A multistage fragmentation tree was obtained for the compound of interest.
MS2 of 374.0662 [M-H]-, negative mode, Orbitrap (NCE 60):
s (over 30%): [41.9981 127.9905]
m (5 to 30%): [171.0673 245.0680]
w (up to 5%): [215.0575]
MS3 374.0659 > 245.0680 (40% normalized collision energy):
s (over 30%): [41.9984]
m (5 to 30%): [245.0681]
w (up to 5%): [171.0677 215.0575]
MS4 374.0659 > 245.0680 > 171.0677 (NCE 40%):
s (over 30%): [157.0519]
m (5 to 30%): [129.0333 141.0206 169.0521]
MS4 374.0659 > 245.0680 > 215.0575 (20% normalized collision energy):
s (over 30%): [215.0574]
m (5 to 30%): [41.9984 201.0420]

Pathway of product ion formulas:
C16H13ClN5O4- -(C5H4ClNO)-> C11H9N4O3- -(CH2O)-> C10H7N4O2-
Top-ranked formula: C16H14ClN5O4. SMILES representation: Cn1c(=O)[nH]c(=O)c2cc(C(=O)NCCOc3ncccc3Cl)cnc21.
